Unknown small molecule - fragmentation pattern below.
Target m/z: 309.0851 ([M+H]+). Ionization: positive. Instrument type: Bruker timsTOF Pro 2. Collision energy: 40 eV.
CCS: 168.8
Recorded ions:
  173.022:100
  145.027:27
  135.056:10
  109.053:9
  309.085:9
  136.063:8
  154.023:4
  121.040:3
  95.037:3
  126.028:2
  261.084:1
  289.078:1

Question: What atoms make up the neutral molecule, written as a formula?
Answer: C15H11F3N2O2
Question: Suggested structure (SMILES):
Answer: O=C(c1ccc(C(F)(F)F)cc1)N1CCOc2ccncc21
